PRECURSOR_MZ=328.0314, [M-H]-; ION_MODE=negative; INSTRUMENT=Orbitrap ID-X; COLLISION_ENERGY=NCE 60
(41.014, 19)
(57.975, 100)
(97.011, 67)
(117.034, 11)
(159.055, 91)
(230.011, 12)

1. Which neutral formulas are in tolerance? C16H12ClN3OS (-0.9 ppm), C11H15ClF2NO4P (-2.6 ppm), C9H3F4N9O (-3.0 ppm), C17H7N5OS (+4.7 ppm); 42 CHNOPSFCl formulas within 5 ppm
2. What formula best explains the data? C16H12ClN3OS
3. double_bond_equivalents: 12
4. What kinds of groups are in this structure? amide, benzene ring, aryl chloride
5. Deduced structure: O=C(Cc1ccccc1)Nc1nnc(-c2ccccc2Cl)s1
